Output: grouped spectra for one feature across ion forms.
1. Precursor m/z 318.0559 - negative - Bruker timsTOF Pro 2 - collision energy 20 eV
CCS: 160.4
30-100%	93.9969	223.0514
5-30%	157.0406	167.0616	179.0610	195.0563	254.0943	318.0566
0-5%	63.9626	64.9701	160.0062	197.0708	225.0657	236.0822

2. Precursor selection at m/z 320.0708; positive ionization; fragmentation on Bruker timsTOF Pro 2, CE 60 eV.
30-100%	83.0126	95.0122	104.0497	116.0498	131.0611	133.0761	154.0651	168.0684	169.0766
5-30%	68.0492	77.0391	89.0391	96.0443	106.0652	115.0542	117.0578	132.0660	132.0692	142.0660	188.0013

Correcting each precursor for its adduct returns 319.0632 from 318.0559 as [M-H]-, 319.0635 from 320.0708 as [M+H]+.
Q: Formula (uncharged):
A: C14H13N3O4S
Q: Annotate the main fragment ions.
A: from the [M+H]+ precursor, 188.0013 C6H6NO4S+, 133.0761 C8H9N2+, 131.0611 C8H7N2+, 116.0498 C8H6N+, 95.0122 C5H3O2+
Q: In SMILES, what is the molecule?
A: CNS(=O)(=O)c1cc(C(=O)Nc2cccc3[nH]ccc23)co1
